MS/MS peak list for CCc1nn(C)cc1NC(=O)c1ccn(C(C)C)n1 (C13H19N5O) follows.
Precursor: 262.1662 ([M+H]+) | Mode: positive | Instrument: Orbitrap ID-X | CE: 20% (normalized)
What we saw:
strong (>30%): 262.166 [C13H20N5O+] 155.081 137.071 [C7H9N2O+]
medium (5-30%): 244.156 [C13H18N5+]
weak (<5%): 95.024 [C4H3N2O+]
